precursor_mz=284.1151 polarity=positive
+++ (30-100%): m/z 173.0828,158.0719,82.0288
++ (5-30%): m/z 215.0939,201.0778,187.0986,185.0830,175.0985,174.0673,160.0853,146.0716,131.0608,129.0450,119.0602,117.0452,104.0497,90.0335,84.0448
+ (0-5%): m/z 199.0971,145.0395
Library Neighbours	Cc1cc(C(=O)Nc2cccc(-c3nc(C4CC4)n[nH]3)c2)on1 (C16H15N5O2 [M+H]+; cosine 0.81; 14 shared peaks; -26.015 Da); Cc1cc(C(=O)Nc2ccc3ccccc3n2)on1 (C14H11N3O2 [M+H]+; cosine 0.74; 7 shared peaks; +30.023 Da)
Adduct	[M+H]+
Candidate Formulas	C11H22FNO2S2 (+0.8 ppm), C14H13N5O2 (+3.2 ppm), C10H18FNO7 (+3.9 ppm), C9H19FN3O4P (-6.7 ppm); 22 CHNOPSFCl formulas within 10 ppm
Formula	C14H13N5O2
Fragments	201.0778 C10H9N4O+, 185.0830 C10H9N4+, 175.0985 C9H11N4+, 173.0828 C9H9N4+, 160.0853 C9H10N3+, 158.0719 C9H8N3+, 146.0716 C8H8N3+, 82.0288 C4H4NO+
Smiles	Cc1cc(C(=O)Nc2cccc(-c3ncn(C)n3)c2)on1
Instrument	Bruker timsTOF Pro 2
Collision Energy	40 eV
Ccs	173.4
